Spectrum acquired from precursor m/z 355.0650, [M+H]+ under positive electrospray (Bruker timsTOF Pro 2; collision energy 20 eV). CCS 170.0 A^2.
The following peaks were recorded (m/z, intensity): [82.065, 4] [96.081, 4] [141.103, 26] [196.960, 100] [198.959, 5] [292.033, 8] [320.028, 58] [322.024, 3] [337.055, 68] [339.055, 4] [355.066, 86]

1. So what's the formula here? C15H19BrN2O3
2. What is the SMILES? Cc1c(Br)cccc1C(=O)N1CCCC(O)(CC(N)=O)C1
